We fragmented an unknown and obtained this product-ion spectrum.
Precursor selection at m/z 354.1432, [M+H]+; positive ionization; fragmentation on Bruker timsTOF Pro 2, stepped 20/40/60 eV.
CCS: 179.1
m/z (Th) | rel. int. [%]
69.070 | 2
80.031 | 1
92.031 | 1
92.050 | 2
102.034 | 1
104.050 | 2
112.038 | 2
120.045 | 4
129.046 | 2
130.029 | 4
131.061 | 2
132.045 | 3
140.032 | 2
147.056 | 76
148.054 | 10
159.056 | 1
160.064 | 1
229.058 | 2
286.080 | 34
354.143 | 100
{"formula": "C17H18F3N3O2", "smiles": "CC(C1CC1)N(CC(F)(F)F)C(=O)Cn1cnc2ccccc2c1=O"}
